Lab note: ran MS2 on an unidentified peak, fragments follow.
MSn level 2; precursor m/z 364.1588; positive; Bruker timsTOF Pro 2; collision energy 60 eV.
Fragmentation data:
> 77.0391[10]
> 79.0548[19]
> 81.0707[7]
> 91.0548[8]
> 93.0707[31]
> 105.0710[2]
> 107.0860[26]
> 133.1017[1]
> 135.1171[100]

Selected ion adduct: [M+H]+
What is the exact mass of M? 363.1504
Which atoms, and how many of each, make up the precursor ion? C19H26NO4S+
Fragment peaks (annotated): 135.1171 C10H15+, 107.0860 C8H11+, 93.0707 C7H9+, 91.0548 C7H7+, 81.0707 C6H9+, 79.0548 C6H7+, 77.0391 C6H5+
Can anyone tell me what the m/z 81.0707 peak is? C6H9+
What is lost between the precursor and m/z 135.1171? C9H11NO4S
Characteristic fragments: 77.0391 = phenyl
Suggest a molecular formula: C19H25NO4S
RDB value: 8
Functional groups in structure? amide, benzene ring
Structure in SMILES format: CS(=O)(=O)c1ccc(OCC(=O)NC23CC4CC(CC(C4)C2)C3)cc1
